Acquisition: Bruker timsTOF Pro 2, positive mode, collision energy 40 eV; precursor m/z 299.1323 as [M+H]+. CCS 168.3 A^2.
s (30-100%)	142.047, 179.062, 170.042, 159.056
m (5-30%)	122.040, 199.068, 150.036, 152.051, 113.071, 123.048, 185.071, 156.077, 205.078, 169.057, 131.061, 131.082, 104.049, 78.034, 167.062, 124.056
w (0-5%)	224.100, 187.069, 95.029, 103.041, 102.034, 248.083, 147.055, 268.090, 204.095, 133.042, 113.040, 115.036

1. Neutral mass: 298.1241
2. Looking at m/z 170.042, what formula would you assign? C8H6F2NO+
3. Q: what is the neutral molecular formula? C13H16F2N4O2
4. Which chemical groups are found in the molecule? amide; urea; pyridine
5. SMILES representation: CNC(=O)NC1CN(C(=O)c2ccc(C(C)(F)F)nc2)C1
6. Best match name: 1-{1-[6-(1,1-difluoroethyl)pyridine-3-carbonyl]azetidin-3-yl}-3-methylurea
